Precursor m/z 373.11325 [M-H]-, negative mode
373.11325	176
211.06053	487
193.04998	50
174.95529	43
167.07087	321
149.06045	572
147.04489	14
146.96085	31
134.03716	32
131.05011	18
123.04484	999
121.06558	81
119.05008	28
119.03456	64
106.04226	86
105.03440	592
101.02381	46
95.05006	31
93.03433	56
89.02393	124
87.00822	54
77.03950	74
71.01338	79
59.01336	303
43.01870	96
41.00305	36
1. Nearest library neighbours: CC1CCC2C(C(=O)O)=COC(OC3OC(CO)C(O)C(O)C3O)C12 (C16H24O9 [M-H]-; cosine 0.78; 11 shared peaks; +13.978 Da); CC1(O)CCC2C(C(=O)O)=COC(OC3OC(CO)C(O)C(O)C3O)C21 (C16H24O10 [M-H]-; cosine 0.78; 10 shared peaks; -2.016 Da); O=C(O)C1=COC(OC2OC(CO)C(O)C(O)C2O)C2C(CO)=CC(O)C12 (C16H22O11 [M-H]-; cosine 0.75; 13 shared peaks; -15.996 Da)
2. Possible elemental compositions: C22H24Cl2O (+0.3 ppm), C15H23ClF4N2S (-0.4 ppm), C16H22O10 (-2.1 ppm), C20H23ClN2OS (-3.8 ppm), C12H24ClFN4O4S (+3.9 ppm); 59 CHNOPSFCl formulas within 5 ppm
3. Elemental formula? C16H22O10
4. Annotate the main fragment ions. 149.06045 C9H9O2-; 123.04484 C7H7O2-; 105.03440 C7H5O-
5. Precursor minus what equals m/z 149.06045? C7H12O8
6. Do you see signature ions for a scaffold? 59.01336 = acetate or sugar cross-ring ion
7. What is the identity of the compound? Geniposidic acid
8. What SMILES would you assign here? O=C(O)C1=COC(OC2OC(CO)C(O)C(O)C2O)C2C(CO)=CCC12
9. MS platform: Orbitrap ID-X, MSn scans merged into one pseudo-MS2
10. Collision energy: merged NCE 20/30/40/60
